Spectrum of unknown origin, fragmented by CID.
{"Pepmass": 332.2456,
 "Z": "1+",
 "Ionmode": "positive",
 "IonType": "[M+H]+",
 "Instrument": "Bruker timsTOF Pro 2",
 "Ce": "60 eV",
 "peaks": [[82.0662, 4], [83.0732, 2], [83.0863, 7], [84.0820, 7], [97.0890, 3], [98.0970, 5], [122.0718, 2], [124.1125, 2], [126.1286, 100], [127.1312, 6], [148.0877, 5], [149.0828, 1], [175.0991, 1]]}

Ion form [M+H]+; neutral M computed as 332.2456 - 1.0073 = 331.2383.
8 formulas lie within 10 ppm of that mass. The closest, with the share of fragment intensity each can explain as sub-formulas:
C15H30FN5O2 -0.1 ppm, 95%
C16H34N3O2P -1.6 ppm, 91%
C18H29N5O +3.4 ppm, 96%
Fragment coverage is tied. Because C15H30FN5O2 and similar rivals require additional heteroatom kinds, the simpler C18H29N5O is chosen (+3.4 ppm; RDBE 7).
With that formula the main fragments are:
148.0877 C8H10N3+, loss of C10H20N2O
126.1286 C8H16N+, loss of C10H14N4O
98.0970 C6H12N+, loss of C12H18N4O
97.0890 C6H11N+, loss of C12H19N4O
84.0820 C5H10N+, loss of C13H20N4O; tetrahydropyridinium (piperidine type)
83.0863 C6H11+, loss of C12H19N5O
82.0662 C5H8N+, loss of C13H22N4O
Pretty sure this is 3-(3-ethylpiperidin-1-yl)-1-[4-(pyrimidin-2-yl)piperazin-1-yl]propan-1-one, C18H29N5O, SMILES CCC1CCCN(CCC(=O)N2CCN(c3ncccn3)CC2)C1.
